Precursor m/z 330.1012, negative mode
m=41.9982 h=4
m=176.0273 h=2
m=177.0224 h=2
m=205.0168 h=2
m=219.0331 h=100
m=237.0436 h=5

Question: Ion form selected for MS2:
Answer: [M-H]-
Question: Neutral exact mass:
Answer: 331.1088
Question: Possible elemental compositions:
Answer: C17H18ClN3O2 (-0.8 ppm), C10H17F4N5OS (-1.6 ppm), C10H18ClN9S (-2.9 ppm), C10H15ClFN9O (+3.8 ppm); 25 CHNOPSFCl formulas within 5 ppm
Question: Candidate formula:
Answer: C17H18ClN3O2
Question: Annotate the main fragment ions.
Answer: 219.0331 C11H8ClN2O-, 41.9982 CNO-
Question: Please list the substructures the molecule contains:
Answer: amide; benzene ring; pyrimidine; aryl chloride
Question: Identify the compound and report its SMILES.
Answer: O=C(Cn1cnc(-c2ccc(Cl)cc2)cc1=O)NC1CCCC1
Question: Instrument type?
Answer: Orbitrap ID-X
Question: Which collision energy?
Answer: NCE 30
